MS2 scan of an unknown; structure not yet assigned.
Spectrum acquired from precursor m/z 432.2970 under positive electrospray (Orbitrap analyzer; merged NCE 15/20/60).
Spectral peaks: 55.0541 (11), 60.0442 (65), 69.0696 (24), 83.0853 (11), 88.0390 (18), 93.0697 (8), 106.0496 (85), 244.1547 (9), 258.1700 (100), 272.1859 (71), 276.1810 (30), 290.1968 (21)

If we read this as [M+H]+, the neutral should be 432.2970 - 1.0073 = 431.2897 Da.
Elemental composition C22H41NO7 (+3.3 ppm, RDBE 3), picked from 16 formulas within 5 ppm.
Product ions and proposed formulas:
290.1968 C14H28NO5+, loss of C8H14O2
276.1810 C13H26NO5+, loss of C9H16O2
272.1859 C14H26NO4+, loss of C8H16O3
258.1700 C13H24NO4+, loss of C9H18O3
106.0496 C3H8NO3+, loss of C19H34O4
69.0696 C5H9+, loss of C17H33NO7
60.0442 C2H6NO+, loss of C20H36O6
Which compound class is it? Organic acids and derivatives > Carboxylic acids and derivatives > Amino acids, peptides, and analogues
Everything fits CCC(C)CCC(O)CC(=O)OC(CCCCC(C)C)CC(=O)NC(CO)C(=O)O, a C22H41NO7 molecule.
